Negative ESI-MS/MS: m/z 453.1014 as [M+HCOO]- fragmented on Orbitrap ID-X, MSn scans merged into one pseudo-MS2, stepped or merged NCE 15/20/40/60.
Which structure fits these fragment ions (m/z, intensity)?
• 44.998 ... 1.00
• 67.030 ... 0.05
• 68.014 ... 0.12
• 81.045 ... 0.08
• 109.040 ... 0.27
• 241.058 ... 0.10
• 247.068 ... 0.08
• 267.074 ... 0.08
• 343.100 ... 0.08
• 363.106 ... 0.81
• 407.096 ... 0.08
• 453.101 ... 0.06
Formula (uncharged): C18H15F3N4O4. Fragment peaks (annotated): 363.106 C17H14F3N4O2-; 109.040 C5H5N2O-; 81.045 C4H5N2-; 68.014 C3H2NO-; 44.998 CHO2-. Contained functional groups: ketone; aniline nitrogen; carbamate; benzene ring; aryl fluoride. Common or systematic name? Contezolid. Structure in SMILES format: O=C1C=CN(c2c(F)cc(N3CC(CNc4ccon4)OC3=O)c(F)c2F)CC1.
